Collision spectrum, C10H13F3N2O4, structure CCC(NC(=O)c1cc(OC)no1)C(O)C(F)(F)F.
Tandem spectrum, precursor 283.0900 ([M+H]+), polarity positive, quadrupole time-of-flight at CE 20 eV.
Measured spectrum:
tall, 30-100%:
283.0909 [C10H14F3N2O4+], 143.0456 [C5H7N2O3+], 126.0192
medium, 5-30%:
265.0803 [C10H12F3N2O3+], 144.0296, 123.0422 [C5H6F3+], 103.0361 [C5H5F2+], 98.0222 [C2H3F3N+]
short, 0-5%:
183.0767 [C8H11N2O3+], 140.0686 [C5H9F3N+], 100.0401 [C4H6NO2+]
CCS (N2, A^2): 155.9
